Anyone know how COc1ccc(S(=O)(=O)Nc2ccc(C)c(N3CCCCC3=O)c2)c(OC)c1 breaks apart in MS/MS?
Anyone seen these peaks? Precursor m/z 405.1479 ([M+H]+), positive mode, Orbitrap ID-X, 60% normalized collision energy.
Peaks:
mass=219.149;height=9
mass=204.125;height=24 C12H16N2O+
mass=203.117;height=12 C12H15N2O+
mass=189.102;height=26 C11H13N2O+
mass=187.123;height=100 C12H15N2+
mass=175.123;height=20 C11H15N2+
mass=161.071;height=15 C9H9N2O+
mass=153.054;height=50
mass=149.107;height=16 C9H13N2+
mass=148.099;height=8 C9H12N2+
mass=148.063;height=9 C8H8N2O+
mass=135.055;height=10
mass=133.076;height=64 C8H9N2+
mass=125.059;height=61 C7H9O2+
mass=122.036;height=23 C7H6O2+
mass=110.036;height=9
mass=109.064;height=13 C7H9O+
mass=95.049;height=17 C6H7O+
mass=79.054;height=8 C6H7+
mass=55.018;height=24 C3H3O+
